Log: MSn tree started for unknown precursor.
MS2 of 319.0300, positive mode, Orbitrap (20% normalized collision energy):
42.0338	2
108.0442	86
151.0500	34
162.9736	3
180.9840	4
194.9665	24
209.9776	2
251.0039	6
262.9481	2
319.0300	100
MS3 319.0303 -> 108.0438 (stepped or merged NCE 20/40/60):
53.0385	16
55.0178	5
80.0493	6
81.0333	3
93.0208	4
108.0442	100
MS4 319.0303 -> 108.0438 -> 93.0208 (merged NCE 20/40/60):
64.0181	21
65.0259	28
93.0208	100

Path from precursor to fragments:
C15H12ClN2O2S+ -(C9H6ClNOS)-> C6H6NO+ -(CH3)-> C5H3NO+
adduct	[M+H]+
formula	C15H11ClN2O2S
smiles	CC(=NNC(=O)c1sc2ccccc2c1Cl)c1ccco1
